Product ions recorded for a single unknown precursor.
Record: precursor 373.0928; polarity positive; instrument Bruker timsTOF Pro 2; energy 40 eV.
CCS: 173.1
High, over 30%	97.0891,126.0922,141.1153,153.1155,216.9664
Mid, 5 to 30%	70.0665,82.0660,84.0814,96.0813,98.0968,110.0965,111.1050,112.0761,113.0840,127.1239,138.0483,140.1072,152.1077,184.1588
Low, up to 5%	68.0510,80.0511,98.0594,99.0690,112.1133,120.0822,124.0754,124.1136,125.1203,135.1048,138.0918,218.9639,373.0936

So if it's [M+H]+, the molecule itself is 373.0928 - 1.0073 = 372.0855 Da.
Elemental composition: C16H22BrFN2O2, +1.8 ppm, RDBE 6.
Going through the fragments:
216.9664 C8H7BrFO+, loss of C8H16N2O
153.1155 C9H15NO+, loss of C7H8BrFNO
141.1153 C8H15NO+, loss of C8H8BrFNO
140.1072 C8H14NO+, loss of C8H9BrFNO
126.0922 C7H12NO+, loss of C9H11BrFNO
97.0891 C6H11N+, loss of C10H12BrFNO2
84.0814 C5H10N+, loss of C11H13BrFNO2; tetrahydropyridinium (piperidine type)
Fragment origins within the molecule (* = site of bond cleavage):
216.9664 *C(C)Oc1ccc(F)cc1Br
153.1155 *CC1CCCN(C(=O)C(*)C)C1
141.1153 *C1CCCN(C(=O)C(*)C)C1
140.1072 *C1CCCN(C(=O)C(*)C)C1
These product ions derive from CNCC1CCCN(C(=O)C(C)Oc2ccc(F)cc2Br)C1, molecular formula C16H22BrFN2O2.
